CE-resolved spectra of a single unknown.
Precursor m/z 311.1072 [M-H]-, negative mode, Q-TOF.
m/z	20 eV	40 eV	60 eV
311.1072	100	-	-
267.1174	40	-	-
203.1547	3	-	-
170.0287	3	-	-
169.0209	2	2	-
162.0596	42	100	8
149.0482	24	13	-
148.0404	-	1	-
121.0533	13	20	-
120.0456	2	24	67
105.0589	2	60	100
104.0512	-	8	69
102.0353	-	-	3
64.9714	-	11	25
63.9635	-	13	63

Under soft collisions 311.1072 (C14H19N2O4S-) leads; under hard collisions 105.0589 (C7H7N-) leads.
FRAGMENTS: 267.1174 C13H19N2O2S-, 162.0596 C6H12NO2S-, 149.0482 C8H7NO2-, 121.0533 C7H7NO-, 120.0456 C7H6NO-, 105.0589 C7H7N-, 104.0512 C7H6N-, 64.9714 HO2S-
FORMULA: C14H20N2O4S
SMILES: O=S(=O)(N1CCCC(C)C1)N(C)c1ccc(C(=O)O)cc1
